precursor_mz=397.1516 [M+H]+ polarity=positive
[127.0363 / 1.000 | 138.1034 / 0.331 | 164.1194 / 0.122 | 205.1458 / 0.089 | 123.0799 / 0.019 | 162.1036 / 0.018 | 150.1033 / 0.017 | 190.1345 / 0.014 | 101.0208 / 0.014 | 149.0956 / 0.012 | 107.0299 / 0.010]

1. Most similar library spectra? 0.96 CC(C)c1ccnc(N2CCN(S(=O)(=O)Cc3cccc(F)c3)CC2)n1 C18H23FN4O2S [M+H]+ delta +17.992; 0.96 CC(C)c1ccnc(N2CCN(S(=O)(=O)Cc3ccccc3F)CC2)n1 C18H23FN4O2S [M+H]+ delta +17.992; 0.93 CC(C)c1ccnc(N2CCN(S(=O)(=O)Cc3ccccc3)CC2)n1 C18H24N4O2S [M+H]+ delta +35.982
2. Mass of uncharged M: 396.1432
3. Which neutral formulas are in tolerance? C18H22F2N4O2S (+3.0 ppm), C10H18F6N8O2 (-3.5 ppm), C9H24Cl2F2N10O (-9.2 ppm), C20H25FO5S (+9.2 ppm); 142 CHNOPSFCl formulas within 10 ppm
4. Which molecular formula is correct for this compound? C18H22F2N4O2S
5. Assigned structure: CC(C)c1ccnc(N2CCN(S(=O)(=O)Cc3c(F)cccc3F)CC2)n1
6. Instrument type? Bruker timsTOF Pro 2
7. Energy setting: 40 eV
8. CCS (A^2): 184.2
